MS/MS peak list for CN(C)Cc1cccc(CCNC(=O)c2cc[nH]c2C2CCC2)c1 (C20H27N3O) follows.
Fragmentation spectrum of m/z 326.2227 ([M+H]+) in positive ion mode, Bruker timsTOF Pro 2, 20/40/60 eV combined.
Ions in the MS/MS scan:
[91.0547, 0.07] C7H7+
[92.0504, 0.06] C6H6N+
[105.0706, 0.05] C8H9+
[106.0662, 0.07] C7H8N+
[117.0581, 0.06] C8H7N+
[117.0705, 0.05] C9H9+
[118.0660, 0.12] C8H8N+
[120.0450, 0.79] C7H6NO+
[120.0815, 0.12] C8H10N+
[132.0814, 0.23] C9H10N+
[134.0973, 0.07] C9H12N+
[148.0764, 0.87] C9H10NO+
[160.0763, 0.20] C10H10NO+
[179.1550, 0.23] C11H19N2+
[281.1655, 0.20] C18H21N2O+
[326.2234, 1.00] C20H28N3O+
Collision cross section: 173.9
